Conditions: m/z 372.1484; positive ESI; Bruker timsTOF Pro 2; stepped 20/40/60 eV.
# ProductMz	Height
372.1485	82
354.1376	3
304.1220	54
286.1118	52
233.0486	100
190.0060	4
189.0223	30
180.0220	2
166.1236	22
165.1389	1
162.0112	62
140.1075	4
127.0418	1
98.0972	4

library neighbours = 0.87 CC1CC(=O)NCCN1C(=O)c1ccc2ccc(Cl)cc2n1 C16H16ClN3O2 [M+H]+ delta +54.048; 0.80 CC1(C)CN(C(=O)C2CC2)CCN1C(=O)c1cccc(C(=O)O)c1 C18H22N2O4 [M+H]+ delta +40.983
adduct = [M+H]+
formula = C20H22ClN3O2
name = 7-chloro-2-(4-cyclopropanecarbonyl-2,2-dimethylpiperazine-1-carbonyl)quinoline
smiles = CC1(C)CN(C(=O)C2CC2)CCN1C(=O)c1ccc2ccc(Cl)cc2n1
